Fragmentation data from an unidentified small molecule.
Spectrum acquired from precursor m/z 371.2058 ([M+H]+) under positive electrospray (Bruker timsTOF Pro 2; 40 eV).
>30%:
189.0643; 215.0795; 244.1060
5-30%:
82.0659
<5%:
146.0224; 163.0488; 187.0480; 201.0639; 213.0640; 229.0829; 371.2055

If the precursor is [M+H]+, then M = 371.2058 - 1.0073 = 370.1985 Da.
Elemental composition C18H25F3N4O (+1.3 ppm, RDBE 7), picked from 55 formulas within 10 ppm.
Fragment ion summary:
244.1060 C11H13F3N3+, loss of C7H13NO
215.0795 C10H10F3N2+, loss of C8H16N2O
213.0640 C10H8F3N2+, loss of C8H18N2O
189.0643 C8H8F3N2+, loss of C10H18N2O
187.0480 C8H6F3N2+, loss of C10H20N2O
82.0659 C5H8N+, loss of C13H18F3N3O
The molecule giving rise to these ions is c1c(C(F)(F)F)ccnc1N1CCN(CC(=O)N2CCCCCC2)CC1 (C18H25F3N4O).
